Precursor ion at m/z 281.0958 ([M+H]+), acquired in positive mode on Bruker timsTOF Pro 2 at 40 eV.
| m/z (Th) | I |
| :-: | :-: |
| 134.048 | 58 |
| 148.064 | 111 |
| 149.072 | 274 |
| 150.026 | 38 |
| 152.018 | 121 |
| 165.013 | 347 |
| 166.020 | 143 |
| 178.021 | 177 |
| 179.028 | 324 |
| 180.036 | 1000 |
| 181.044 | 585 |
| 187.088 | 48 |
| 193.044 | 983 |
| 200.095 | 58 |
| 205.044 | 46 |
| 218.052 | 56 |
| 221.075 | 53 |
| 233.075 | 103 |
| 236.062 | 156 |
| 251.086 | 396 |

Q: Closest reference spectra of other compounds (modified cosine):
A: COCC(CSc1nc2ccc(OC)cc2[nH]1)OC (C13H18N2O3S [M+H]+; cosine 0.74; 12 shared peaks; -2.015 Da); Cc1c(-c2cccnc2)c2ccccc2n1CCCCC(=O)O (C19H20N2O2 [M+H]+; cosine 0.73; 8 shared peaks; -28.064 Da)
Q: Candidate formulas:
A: C13H13F5O (-0.5 ppm), C13H16N2O3S (+1.3 ppm), C11H18FO5P (+3.3 ppm), C6H16F3N4O3P (-9.6 ppm); 34 CHNOPSFCl formulas within 10 ppm
Q: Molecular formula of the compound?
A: C13H16N2O3S
Q: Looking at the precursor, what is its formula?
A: C13H17N2O3S+
Q: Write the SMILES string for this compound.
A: COc1ccc2nc(SCC3COCOC3)[nH]c2c1
